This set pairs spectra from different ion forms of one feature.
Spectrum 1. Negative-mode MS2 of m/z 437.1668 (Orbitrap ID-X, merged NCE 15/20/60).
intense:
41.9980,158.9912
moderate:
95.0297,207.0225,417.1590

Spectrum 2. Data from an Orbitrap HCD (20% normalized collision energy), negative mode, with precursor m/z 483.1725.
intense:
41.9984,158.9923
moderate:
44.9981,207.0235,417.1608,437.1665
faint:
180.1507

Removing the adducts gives 438.1741 from 437.1668 as [M-H]-, 438.1743 from 483.1725 as [M+HCOO]-.
{"formula": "C20H27FN4O4S", "fragments": "from the [M+HCOO]- precursor, 437.1665 C20H26FN4O4S-; 207.0235 C9H7N2O2S-; 158.9923 C6H4FO2S-; 41.9984 CNO-", "smiles": "CC1CCCN(CCCNC(=O)c2nc(CCS(=O)(=O)c3ccc(F)cc3)no2)C1", "name": "3-[2-(4-FLUOROBENZENESULFONYL)ETHYL]-N-[3-(3-METHYLPIPERIDIN-1-YL)PROPYL]-1,2,4-OXADIAZOLE-5-CARBOXAMIDE"}
